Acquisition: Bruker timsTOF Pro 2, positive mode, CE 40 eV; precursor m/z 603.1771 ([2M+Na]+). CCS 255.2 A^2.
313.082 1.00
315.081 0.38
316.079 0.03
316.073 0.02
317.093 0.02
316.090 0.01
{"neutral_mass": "290.0934", "formula": "C14H15ClN4O", "precursor_ion": "C28H30Cl2N8NaO2+", "fragments": "313.082 C14H15ClN4NaO+"}
